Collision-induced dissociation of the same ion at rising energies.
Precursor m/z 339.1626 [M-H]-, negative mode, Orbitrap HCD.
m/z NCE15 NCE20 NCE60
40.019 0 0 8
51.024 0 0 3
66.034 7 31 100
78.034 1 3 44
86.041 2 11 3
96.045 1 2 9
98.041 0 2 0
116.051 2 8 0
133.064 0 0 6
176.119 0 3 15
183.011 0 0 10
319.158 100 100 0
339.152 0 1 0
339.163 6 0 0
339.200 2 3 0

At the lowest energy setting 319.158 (C16H20FN4O2-) is the base peak; at the highest, 66.034 (C4H4N-) is.
formula	C16H22F2N4O2
smiles	N(C(=O)N1CCOCC(F)(F)C1)c1ccc(N2CCCCC2)nc1
